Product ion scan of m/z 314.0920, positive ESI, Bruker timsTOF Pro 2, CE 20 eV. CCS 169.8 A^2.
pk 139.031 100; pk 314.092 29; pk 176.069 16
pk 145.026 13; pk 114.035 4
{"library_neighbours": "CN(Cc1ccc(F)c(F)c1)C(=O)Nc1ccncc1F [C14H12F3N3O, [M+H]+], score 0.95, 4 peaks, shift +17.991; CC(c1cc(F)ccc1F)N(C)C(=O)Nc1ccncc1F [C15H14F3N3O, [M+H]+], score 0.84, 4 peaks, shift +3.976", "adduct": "[M+H]+", "candidate_formulas": "C14H11F4N3O (+2.9 ppm), C8H13F2N5O6 (+4.3 ppm), C10H20ClN3O4S (-5.1 ppm), C17H16NO3P (-6.6 ppm), C10H18Cl2FN5O (-8.0 ppm); 54 CHNOPSFCl formulas within 10 ppm", "formula": "C14H11F4N3O", "rdbe": "9", "smiles": "CN(Cc1cc(F)c(F)c(F)c1)C(=O)Nc1ccncc1F"}
